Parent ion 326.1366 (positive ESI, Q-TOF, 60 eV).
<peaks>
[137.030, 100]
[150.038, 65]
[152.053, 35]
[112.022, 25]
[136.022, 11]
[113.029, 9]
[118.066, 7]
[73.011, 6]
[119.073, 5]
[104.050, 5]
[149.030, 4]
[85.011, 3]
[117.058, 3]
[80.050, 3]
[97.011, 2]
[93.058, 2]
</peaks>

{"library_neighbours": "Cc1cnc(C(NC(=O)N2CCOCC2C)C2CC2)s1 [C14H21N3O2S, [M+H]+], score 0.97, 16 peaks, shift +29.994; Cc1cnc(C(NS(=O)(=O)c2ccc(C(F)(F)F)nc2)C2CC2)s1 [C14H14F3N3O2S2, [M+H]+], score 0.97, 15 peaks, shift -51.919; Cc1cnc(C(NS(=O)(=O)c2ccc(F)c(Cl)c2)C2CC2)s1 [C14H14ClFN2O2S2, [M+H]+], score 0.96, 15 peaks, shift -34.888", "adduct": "[M+H]+", "neutral_mass": "325.1283", "formula": "C15H23N3OS2", "fragments": "152.053 C8H10NS+, 150.038 C8H8NS+, 137.030 C7H7NS+", "smiles": "C1(CNC(=O)NC(c2ncc(C)s2)C2CC2)(SC)CCC1", "name": "1-[cyclopropyl(5-methyl-1,3-thiazol-2-yl)methyl]-3-{[1-(methylsulfanyl)cyclobutyl]methyl}urea"}
